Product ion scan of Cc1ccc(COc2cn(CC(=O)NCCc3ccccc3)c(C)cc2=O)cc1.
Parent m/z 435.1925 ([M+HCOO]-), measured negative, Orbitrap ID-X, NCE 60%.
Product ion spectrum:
strong (>30%): 122.024 [C6H4NO2-] 137.047 [C7H7NO2-]
medium (5-30%): 44.998 108.045 [C6H6NO-] 123.032 [C6H5NO2-] 136.040 [C7H6NO2-] 227.094
weak (<5%): 110.024 139.027
